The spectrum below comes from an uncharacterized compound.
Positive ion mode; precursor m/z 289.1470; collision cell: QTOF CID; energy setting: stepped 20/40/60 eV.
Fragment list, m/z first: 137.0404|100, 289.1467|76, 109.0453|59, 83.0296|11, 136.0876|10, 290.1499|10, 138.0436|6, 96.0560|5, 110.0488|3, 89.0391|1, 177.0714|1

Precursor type [M+H]+; M(neutral) = 289.1470 - 1.0073 = 288.1397 Da.
Accurate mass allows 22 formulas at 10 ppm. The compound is C15H17FN4O (+3.8 ppm, 9 rings plus double bonds).
Reading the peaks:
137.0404 C8H6FO+, loss of C7H12N4
109.0453 C7H6F+, loss of C8H12N4O; fluorobenzyl
96.0560 C4H6N3+, loss of C11H12FNO
Explained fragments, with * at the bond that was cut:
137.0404 *C(=O)c1ccc(F)cc1C
109.0453 *c1ccc(F)cc1C
96.0560 *Cc1nnc(C)n1*
Assigned: N-[(4-cyclopropyl-5-methyl-4H-1,2,4-triazol-3-yl)methyl]-4-fluoro-2-methylbenzamide / C15H17FN4O / Cc1cc(F)ccc1C(=O)NCc1nnc(C)n1C1CC1
